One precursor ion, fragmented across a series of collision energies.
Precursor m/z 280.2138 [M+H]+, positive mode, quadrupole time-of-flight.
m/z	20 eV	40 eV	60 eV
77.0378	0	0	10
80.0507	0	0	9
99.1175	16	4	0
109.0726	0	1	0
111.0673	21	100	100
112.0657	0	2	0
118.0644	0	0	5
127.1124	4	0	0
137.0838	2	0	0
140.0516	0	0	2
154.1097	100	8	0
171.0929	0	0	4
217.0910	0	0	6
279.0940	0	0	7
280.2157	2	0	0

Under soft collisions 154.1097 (C6H12N5+) leads; under hard collisions 111.0673 (C4H7N4+) leads.
FORMULA	C14H25N5O
SMILES	CCCC(CCC)C(=O)NC(C)c1nnnn1C1CC1
